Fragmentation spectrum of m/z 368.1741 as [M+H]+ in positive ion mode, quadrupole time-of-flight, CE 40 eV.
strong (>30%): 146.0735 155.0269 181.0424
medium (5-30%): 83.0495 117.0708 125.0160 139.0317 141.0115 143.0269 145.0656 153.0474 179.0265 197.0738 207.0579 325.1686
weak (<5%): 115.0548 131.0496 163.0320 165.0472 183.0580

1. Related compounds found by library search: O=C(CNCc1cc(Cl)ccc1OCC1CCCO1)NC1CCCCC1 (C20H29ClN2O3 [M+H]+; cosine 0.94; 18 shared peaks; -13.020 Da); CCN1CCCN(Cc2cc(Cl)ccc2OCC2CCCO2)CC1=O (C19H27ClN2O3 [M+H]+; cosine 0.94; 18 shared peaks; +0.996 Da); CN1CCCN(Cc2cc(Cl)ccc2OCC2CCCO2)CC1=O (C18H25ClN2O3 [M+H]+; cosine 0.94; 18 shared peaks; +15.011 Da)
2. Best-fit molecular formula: C18H26ClN3O3
3. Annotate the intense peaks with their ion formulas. 325.1686 C17H26ClN2O2+; 181.0424 C10H10ClO+; 179.0265 C10H8ClO+; 155.0269 C8H8ClO+; 153.0474 C9H10Cl+
4. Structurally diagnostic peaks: 125.0160 = chlorobenzyl
5. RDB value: 7
6. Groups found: tertiary amine, urea, benzene ring, aryl chloride
7. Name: 4-({5-chloro-2-[(oxolan-2-yl)methoxy]phenyl}methyl)-1,4-diazepane-1-carboxamide
8. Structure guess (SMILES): NC(=O)N1CCCN(Cc2cc(Cl)ccc2OCC2CCCO2)CC1
